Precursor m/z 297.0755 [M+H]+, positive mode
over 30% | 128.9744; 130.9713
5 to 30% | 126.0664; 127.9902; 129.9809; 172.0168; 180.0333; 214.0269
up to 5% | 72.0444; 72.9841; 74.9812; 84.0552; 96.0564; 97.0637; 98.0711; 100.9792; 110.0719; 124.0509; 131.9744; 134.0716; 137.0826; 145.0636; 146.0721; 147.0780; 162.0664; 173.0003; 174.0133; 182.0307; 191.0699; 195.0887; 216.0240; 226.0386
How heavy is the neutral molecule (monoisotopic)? 296.0676. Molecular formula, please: C12H13ClN4O3. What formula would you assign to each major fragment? 214.0269 C9H9ClNO3+, 172.0168 C7H7ClNO2+, 128.9744 C5H2ClO2+, 127.9902 C5H3ClNO+, 126.0664 C5H8N3O+. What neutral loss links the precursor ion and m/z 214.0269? C3H5N3. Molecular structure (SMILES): Cc1n[nH]c(C2CN(C(=O)c3ccc(Cl)o3)CCO2)n1. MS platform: Bruker timsTOF Pro 2. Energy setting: 40 eV. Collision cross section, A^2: 163.1.
